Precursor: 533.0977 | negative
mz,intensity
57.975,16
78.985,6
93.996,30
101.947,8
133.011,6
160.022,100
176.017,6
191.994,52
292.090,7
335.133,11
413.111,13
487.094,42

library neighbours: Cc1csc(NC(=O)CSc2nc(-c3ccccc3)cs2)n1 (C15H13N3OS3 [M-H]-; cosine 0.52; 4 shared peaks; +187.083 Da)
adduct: [M+HCOO]-
formula: C22H24N4O3S3
smiles: CS(=O)(=O)N1CCN(c2ccccc2NC(=O)CSc2nc(-c3ccccc3)cs2)CC1
instrument: Orbitrap ID-X
collision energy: merged NCE 15/20/60
